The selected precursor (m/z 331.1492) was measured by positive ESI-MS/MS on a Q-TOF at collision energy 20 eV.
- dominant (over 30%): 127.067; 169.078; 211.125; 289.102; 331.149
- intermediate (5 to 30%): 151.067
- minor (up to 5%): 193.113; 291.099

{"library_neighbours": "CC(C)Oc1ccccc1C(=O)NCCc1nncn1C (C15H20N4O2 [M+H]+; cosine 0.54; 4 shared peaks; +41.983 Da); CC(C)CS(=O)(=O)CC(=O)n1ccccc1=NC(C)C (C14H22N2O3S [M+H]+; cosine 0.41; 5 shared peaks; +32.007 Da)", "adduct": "[M+H]+", "formula": "C15H23FN2O3S", "groups": "amide, sulfone, aniline nitrogen, benzene ring, aryl fluoride", "smiles": "CC(C)Nc1cc(F)ccc1NC(=O)CS(=O)(=O)C(C)(C)C", "name": "N-{4-fluoro-2-[(propan-2-yl)amino]phenyl}-2-(2-methylpropane-2-sulfonyl)acetamide"}
